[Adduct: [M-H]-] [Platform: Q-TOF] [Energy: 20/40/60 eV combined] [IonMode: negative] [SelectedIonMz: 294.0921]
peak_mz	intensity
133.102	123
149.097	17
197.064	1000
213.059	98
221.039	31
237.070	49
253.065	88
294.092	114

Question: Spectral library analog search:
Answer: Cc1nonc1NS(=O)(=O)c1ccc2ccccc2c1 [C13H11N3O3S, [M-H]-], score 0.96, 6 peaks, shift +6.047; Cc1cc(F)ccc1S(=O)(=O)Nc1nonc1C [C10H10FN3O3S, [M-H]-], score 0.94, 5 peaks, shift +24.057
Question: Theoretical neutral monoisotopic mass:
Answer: 295.0991
Question: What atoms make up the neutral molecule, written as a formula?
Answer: C13H17N3O3S
Question: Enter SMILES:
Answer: Cc1nonc1NS(=O)(=O)c1ccc(C(C)(C)C)cc1
Question: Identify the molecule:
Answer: 4-tert-butyl-N-(4-methyl-1,2,5-oxadiazol-3-yl)benzene-1-sulfonamide
